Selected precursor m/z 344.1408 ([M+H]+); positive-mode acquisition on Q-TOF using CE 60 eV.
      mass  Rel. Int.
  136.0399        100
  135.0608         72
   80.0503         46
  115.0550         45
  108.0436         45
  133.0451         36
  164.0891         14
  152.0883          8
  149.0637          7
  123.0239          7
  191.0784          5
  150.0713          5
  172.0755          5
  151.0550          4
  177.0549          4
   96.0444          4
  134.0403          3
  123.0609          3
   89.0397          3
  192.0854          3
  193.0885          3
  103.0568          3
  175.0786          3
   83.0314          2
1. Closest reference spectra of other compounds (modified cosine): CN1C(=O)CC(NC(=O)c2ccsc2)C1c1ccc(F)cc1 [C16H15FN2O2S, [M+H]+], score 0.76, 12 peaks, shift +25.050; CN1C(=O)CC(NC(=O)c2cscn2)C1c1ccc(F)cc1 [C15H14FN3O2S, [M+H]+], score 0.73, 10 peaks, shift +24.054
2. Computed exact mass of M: 343.1332
3. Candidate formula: C18H18FN3O3
4. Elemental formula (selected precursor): C18H19FN3O3+
5. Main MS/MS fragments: 135.0608 C9H8F+, 133.0451 C9H6F+, 108.0436 C6H6NO+
6. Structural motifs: amide, lactam, benzene ring, pyridine, aryl fluoride
7. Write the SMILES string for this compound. Cc1ccc(C(=O)NC2CC(=O)N(C)C2c2ccc(F)cc2)c(=O)[nH]1
